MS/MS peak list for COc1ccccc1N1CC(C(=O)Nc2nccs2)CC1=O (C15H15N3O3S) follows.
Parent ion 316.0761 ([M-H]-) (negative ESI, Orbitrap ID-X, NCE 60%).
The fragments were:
[99.002 / 1.00 | 181.007 / 0.68 | 123.019 / 0.61 | 41.998 / 0.39 | 258.087 / 0.30 | 153.012 / 0.27 | 204.066 / 0.25 | 65.014 / 0.24]
